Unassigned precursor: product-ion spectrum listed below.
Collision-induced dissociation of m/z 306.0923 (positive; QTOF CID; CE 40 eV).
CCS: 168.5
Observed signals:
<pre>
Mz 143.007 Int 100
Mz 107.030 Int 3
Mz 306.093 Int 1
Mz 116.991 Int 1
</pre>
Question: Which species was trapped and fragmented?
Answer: [M+H]+
Question: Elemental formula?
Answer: C14H13ClFN5
Question: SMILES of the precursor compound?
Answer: CN(C)c1ncnc2c1ncn2Cc1ccc(F)c(Cl)c1
